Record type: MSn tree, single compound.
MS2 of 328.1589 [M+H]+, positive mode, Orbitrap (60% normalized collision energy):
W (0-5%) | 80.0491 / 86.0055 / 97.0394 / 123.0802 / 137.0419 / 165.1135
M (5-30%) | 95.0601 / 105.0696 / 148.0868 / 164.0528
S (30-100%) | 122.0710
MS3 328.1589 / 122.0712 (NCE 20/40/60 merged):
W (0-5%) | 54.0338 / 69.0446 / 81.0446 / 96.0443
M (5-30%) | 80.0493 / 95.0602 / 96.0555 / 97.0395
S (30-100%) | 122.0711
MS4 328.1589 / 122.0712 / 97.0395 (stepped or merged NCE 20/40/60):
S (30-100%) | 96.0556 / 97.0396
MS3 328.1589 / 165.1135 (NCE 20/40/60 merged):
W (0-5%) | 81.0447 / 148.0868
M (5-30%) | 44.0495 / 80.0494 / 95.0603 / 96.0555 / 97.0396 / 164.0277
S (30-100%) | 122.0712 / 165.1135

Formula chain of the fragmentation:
C17H22N5S+, minus C11H14N2S gives C6H8N3+
C17H22N5S+, minus C9H9NS gives C8H13N4+
FORMULA	C17H21N5S
SMILES	c1(C)cc(C)cc(NC(=S)N2CCN(c3ncccn3)CC2)c1
NAME	N-(3,5-dimethylphenyl)-4-(2-pyrimidinyl)-1-piperazinecarbothioamide
